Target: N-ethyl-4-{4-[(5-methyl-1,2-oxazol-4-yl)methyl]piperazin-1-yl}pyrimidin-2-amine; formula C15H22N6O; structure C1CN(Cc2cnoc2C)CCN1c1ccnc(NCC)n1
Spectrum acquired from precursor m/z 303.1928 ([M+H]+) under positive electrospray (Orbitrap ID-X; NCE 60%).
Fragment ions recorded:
- 44.0495 (0.172)
- 54.0337 (0.756)
- 96.0443 (0.219)
- 108.0555 (0.189)
- 123.0790 (0.250)
- 137.0821 (0.458)
- 139.0978 (0.193)
- 151.0978 (0.374)
- 152.1056 (0.189)
- 163.0978 (0.233)
- 165.1135 (1.000)
- 208.1558 (0.185)
